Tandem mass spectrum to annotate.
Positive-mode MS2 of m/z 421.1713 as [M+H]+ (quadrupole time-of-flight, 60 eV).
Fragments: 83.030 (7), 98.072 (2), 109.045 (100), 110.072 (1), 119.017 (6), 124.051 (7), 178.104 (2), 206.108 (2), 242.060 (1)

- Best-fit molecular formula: C20H25FN4O3S
- Can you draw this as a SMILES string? Cc1cc(NC(=O)CN(Cc2cccc(F)c2)C2CC2)n(C2CCS(=O)(=O)C2)n1
